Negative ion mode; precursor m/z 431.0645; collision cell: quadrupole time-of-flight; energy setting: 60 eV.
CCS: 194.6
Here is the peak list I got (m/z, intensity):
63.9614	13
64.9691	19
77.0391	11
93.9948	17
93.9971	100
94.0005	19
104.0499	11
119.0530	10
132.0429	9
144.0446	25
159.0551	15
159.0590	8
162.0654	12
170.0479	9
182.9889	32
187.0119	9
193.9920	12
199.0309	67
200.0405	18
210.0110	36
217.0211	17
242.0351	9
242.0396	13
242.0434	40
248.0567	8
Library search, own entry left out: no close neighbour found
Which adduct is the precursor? [M-H]-
Best-fit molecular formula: C18H19ClF2N2O4S
What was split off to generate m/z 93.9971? C17H14ClF2NO2
Number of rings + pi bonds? 9
Functional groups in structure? amide; methoxy; sulfonamide; benzene ring; aryl fluoride; aryl chloride
Propose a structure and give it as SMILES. c1(F)ccc(C(=O)N(CCOC)Cc2ccc(F)cc2Cl)cc1S(=O)(=O)NC
